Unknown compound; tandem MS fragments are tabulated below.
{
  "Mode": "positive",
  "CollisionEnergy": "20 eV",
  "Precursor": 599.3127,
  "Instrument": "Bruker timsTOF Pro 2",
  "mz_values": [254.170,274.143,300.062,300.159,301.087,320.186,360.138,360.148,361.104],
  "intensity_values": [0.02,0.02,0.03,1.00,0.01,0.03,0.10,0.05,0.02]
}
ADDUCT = [2M+H]+
FORMULA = C18H21NO3
SMILES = O=C(O)C1CC2CCCCC2N1C(=O)C1Cc2ccccc21
NAME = 1-{bicyclo[4.2.0]octa-1,3,5-triene-7-carbonyl}-octahydro-1H-indole-2-carboxylic acid
